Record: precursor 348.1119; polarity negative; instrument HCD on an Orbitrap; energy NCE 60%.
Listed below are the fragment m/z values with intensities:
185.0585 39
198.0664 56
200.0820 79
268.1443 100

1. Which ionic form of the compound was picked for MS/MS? [M+Cl]-
2. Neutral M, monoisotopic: 313.1426
3. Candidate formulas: C17H19N3O3 (-0.5 ppm), C12H20ClN7O (+2.3 ppm), C10H19N9OS (-2.6 ppm), C10H25ClN5O2P (-3.0 ppm), C12H28ClN3S2 (+3.8 ppm); 17 CHNOPSFCl formulas within 5 ppm
4. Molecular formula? C17H19N3O3
5. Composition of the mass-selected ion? C17H19ClN3O3-
6. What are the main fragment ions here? 268.1443 C16H18N3O-; 200.0820 C11H10N3O-; 198.0664 C11H8N3O-
7. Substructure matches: carboxylic acid; methoxy; benzene ring; piperidine; pyrimidine
8. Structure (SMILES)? COc1ccc(-c2cc(N3CCCC(C(=O)O)C3)ncn2)cc1
